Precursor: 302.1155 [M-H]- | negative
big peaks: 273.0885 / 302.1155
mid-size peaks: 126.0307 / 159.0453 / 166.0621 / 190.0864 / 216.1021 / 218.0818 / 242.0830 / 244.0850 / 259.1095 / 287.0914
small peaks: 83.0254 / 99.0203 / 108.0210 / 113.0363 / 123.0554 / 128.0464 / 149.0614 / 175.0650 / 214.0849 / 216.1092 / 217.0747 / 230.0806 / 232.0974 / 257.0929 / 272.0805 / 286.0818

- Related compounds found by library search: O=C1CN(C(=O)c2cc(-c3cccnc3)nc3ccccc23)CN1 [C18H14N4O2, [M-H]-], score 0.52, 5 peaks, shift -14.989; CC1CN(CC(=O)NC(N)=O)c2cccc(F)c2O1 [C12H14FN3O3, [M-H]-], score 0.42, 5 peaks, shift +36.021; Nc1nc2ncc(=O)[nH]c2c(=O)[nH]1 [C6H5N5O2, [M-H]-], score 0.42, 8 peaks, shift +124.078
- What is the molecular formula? C15H17N3O4
- What's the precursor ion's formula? C15H16N3O4-
- Neutral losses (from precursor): CHNO (isocyanic acid) to 259.1095
- Can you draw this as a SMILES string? COc1cccc2cc(C(C)NC(=O)C3CNC(=O)N3)oc12
- MS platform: Bruker timsTOF Pro 2
- Which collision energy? 20 eV
- Collision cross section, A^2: 176.1
